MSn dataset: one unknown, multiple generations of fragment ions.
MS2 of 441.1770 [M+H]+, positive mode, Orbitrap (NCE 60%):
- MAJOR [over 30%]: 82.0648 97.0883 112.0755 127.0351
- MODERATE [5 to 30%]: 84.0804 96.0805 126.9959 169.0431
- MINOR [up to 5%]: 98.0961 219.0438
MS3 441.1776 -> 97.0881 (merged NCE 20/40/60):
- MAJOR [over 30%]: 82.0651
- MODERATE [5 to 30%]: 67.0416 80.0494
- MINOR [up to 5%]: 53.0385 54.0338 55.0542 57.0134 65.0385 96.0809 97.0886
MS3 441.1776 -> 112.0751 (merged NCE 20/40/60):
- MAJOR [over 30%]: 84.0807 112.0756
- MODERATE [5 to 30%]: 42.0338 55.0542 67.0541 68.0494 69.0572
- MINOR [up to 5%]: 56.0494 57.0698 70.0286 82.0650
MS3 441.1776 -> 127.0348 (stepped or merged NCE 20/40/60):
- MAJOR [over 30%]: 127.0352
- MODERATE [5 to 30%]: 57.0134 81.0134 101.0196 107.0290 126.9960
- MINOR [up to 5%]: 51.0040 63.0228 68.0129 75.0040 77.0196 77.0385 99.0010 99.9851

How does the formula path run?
C20H27F2N4O3S+ -(C14H16F2N3O3S)-> C6H11N+
C20H27F2N4O3S+ -(C13H22N4O3S)-> C7H5F2+
Formula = C20H26F2N4O3S
Smiles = O=S(=O)(c1nn(CCC)cc1C(=O)NCc1ccc(F)cc1F)N1CCC(C)CC1
Name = N-[(2,4-DIFLUOROPHENYL)METHYL]-3-[(4-METHYLPIPERIDIN-1-YL)SULFONYL]-1-PROPYL-1H-PYRAZOLE-4-CARBOXAMIDE
